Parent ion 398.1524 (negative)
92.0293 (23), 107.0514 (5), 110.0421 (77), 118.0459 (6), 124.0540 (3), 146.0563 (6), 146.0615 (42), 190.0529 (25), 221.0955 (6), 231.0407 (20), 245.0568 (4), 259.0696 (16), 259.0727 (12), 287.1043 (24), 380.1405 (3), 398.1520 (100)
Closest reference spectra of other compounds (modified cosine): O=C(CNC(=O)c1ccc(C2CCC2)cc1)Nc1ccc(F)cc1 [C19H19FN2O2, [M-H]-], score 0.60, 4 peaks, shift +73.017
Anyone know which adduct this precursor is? [M-H]-
Chemical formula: C21H22FN3O4
Deduce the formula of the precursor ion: C21H21FN3O4-
Major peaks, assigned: 287.1043 C15H15N2O4-; 259.0727 C13H11N2O4-; 245.0568 C12H9N2O4-; 146.0615 C9H8NO-; 110.0421 C6H5FN-
Identify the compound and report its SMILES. COc1cccc(C(=O)NCC(=O)N(C)C2CCN(c3ccccc3F)C2=O)c1
Instrument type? Bruker timsTOF Pro 2
Collision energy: 40 eV
CCS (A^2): 193.3
